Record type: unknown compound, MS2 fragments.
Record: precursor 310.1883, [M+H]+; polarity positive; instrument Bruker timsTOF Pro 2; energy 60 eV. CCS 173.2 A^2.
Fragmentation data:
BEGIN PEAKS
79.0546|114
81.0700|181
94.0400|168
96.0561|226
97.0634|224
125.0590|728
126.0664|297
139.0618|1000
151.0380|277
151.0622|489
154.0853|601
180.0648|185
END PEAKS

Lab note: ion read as [M+H]+, so M = 310.1883 - 1.0073 = 309.1810 Da.
Searched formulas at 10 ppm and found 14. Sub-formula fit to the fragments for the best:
C14H23N5O3 +3.0 ppm, 100%
C12H20FN9 -5.0 ppm, 79%
C14H23F4N3 -5.8 ppm, 86%
Fragment-based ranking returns C14H23N5O3; error = +3.0 ppm, RDBE = 6.
Peak-by-peak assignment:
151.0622 C6H7N4O+, loss of C8H17NO2
139.0618 C5H7N4O+, loss of C9H17NO2
126.0664 C5H8N3O+, loss of C9H16N2O2
125.0590 C7H9O2+, loss of C7H15N5O
97.0634 C6H9O+, loss of C8H15N5O2
96.0561 C4H6N3+, loss of C10H18N2O3
81.0700 C6H9+, loss of C8H15N5O3
Substructure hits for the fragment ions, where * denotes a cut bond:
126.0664 *Nc1c(*)ncnc1OC
97.0634 *C1CCCCC1O
81.0700 *C1CCCCC1*
Correct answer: C(=O)(Nc1c(OC)ncnc1N(C)C)NC1CCCCC1O with formula C14H23N5O3
